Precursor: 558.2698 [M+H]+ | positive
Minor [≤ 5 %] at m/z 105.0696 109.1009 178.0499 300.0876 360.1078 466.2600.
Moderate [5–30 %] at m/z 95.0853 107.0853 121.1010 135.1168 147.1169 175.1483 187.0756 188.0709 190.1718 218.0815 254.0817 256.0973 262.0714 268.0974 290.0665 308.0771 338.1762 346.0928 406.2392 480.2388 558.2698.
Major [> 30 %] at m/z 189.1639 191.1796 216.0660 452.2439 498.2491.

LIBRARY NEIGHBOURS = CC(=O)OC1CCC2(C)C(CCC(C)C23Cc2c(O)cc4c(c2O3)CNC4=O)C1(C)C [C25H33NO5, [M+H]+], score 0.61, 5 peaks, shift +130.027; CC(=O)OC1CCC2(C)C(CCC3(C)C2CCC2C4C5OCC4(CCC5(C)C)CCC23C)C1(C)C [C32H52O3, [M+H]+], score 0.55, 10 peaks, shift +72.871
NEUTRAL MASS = 557.2625
CANDIDATE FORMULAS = C30H39NO9 (+0.1 ppm), C32H36FN5OS (+0.1 ppm), C26H36ClN9O3 (-0.8 ppm); 158 CHNOPSFCl formulas within 5 ppm
FORMULA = C30H39NO9
FRAGMENTS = 498.2491 C28H36NO7+, 216.0660 C12H10NO3+, 191.1796 C14H23+
SMILES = CC(=O)OC1CCC2(C)C(CCC(C)C23Cc2c(O)cc4c(c2O3)CN(C(CCC(=O)O)C(=O)O)C4=O)C1(C)C
INSTRUMENT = Orbitrap ID-X
COLLISION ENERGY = stepped or merged NCE 20/30/60
